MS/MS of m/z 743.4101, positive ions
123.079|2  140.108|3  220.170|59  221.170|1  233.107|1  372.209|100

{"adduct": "[2M+H]+", "formula": "C21H26FN3O2", "rdbe": "10", "smiles": "O=C(NC1CCC(Nc2nc3cc(F)ccc3o2)CC1)C12CCC(CC1)C2", "name": "N-[(1r,4r)-4-[(5-fluoro-1,3-benzoxazol-2-yl)amino]cyclohexyl]bicyclo[2.2.1]heptane-1-carboxamide", "instrument": "Bruker timsTOF Pro 2", "collision_energy": "stepped 20/40/60 eV", "ccs": "287.3"}
